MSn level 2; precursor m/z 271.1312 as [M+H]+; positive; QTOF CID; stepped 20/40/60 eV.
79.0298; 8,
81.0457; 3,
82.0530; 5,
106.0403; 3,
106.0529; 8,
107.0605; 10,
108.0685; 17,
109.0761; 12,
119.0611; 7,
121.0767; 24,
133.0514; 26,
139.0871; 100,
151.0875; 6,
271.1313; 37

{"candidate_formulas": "C13H14N6O (+3.8 ppm), C9H22N2O5S (-3.8 ppm), C11H24FO2PS (+7.6 ppm); 27 CHNOPSFCl formulas within 10 ppm", "formula": "C13H14N6O", "smiles": "N#Cc1nccnc1NCC1CCOC1c1ncc[nH]1"}
